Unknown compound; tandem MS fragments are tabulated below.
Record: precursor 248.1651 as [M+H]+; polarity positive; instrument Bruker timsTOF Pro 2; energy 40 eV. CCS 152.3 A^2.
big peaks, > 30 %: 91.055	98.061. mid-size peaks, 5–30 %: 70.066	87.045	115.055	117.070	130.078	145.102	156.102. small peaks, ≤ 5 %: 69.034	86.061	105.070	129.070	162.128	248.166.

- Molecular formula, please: C15H21NO2
- Deduced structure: O=C(O)CCCN1CCCC1Cc1ccccc1
